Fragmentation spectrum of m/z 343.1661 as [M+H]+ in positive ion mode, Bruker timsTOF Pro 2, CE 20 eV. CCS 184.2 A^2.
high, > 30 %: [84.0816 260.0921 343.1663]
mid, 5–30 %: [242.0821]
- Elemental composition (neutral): C19H22N2O4
- Do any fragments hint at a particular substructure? 84.0816 = tetrahydropyridinium (piperidine type)
- Give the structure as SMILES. Cc1cc(C)oc1C(=O)Nc1cccc(C(=O)OC2CCNCC2)c1
- Molecule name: piperidin-4-yl 3-(3,5-dimethylfuran-2-amido)benzoate
